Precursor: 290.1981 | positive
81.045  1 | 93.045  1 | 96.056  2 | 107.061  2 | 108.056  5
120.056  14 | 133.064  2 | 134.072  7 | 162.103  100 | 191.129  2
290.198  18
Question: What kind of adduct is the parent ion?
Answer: [M+H]+
Question: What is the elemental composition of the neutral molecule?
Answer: C15H23N5O
Question: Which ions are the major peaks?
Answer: 162.103 C9H12N3+; 134.072 C7H8N3+; 120.056 C6H6N3+; 108.056 C5H6N3+
Question: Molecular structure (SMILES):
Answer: O=C(CNCC1CCCN1c1cccnn1)NCC1CC1
Question: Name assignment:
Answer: N-(cyclopropylmethyl)-2-({[1-(pyridazin-3-yl)pyrrolidin-2-yl]methyl}amino)acetamide
Question: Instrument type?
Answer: Bruker timsTOF Pro 2
Question: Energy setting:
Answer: 20/40/60 eV combined
Question: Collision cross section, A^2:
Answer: 170.9
